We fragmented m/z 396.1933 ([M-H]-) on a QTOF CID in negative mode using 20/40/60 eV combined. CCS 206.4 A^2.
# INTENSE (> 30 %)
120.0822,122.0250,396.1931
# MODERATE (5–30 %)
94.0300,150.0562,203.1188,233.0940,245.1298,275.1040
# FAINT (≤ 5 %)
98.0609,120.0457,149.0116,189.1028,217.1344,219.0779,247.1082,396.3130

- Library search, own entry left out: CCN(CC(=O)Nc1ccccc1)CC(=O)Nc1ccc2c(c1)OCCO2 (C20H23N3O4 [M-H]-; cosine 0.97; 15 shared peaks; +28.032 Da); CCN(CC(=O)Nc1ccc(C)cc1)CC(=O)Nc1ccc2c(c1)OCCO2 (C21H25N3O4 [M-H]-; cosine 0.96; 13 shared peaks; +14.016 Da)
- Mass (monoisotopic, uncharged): 397.2002
- Candidate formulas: C22H27N3O4 (+1.1 ppm), C15H29F6N3S (+4.9 ppm), C12H31N9O2S2 (-9.2 ppm); 70 CHNOPSFCl formulas within 10 ppm
- Molecular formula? C22H27N3O4
- Inferred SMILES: CCc1ccc(NC(=O)CN(CC)CC(=O)Nc2ccc3c(c2)OCCO3)cc1
